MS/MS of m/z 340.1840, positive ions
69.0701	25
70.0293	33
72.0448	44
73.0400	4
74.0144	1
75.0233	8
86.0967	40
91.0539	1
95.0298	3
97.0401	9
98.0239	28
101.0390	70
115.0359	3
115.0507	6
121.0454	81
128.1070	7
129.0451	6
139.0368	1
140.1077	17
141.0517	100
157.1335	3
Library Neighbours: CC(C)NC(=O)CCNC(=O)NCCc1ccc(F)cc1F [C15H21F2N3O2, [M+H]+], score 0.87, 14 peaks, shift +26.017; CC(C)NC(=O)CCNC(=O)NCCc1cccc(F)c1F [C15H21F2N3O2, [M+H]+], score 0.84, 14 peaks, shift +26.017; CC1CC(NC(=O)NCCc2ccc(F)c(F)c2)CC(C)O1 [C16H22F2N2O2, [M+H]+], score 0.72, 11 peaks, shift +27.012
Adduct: [M+H]+
Formula: C17H23F2N3O2
Precursor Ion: C17H24F2N3O2+
Fragments: 141.0517 C8H7F2+, 121.0454 C8H6F+, 101.0390 C8H5+, 98.0239 C4H4NO2+, 86.0967 C5H12N+, 72.0448 C3H6NO+, 70.0293 C3H4NO+, 69.0701 C5H9+
Smiles: C1CCCC1NC(=O)CCNC(=O)NCCc1cc(F)cc(F)c1
Instrument: Bruker timsTOF Pro 2
Collision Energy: 60 eV
Ccs: 180.8
